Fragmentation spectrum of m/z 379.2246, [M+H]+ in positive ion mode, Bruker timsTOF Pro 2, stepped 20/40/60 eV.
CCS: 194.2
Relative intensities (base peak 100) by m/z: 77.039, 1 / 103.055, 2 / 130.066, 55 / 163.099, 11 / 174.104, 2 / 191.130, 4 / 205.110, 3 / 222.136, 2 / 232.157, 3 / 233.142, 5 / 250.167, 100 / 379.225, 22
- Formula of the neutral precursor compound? C21H26N6O
- Which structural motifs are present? amide; secondary amine; aniline nitrogen; benzene ring; indole; pyrrolidine; pyrimidine
- Structure, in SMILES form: c1ccc(CNC2CCN(c3nc(C(=O)NC)nc(C)c3C)C2)c2cc[nH]c12
